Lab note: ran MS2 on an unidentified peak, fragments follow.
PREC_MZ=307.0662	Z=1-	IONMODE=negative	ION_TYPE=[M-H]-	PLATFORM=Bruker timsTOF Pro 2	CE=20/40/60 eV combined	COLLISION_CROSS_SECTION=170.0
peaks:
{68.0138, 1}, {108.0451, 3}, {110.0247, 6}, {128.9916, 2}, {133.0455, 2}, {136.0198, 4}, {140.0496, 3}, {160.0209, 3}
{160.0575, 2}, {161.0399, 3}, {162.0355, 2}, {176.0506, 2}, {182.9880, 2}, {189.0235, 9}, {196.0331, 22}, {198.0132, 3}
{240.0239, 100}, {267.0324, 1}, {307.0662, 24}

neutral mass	308.0728
formula	C15H14ClFN2O2
smiles	CC(NC(=O)c1conc1C1CC1)c1ccc(F)cc1Cl
